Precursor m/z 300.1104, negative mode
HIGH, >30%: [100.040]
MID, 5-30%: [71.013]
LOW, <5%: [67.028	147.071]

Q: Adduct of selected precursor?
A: [M-H]-
Q: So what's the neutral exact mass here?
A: 301.1175
Q: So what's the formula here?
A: C14H15N5O3
Q: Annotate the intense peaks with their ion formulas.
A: 100.040 C4H6NO2-, 71.013 C3H3O2-
Q: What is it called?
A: 1-({[2-(1H-pyrazol-1-yl)pyridin-4-yl]methyl}carbamoyl)azetidine-3-carboxylic acid
Q: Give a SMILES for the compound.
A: C(=O)(O)C1CN(C(=O)NCc2ccnc(-n3cccn3)c2)C1
Q: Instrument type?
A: Bruker timsTOF Pro 2
Q: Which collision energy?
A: 60 eV
Q: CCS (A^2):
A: 187.2
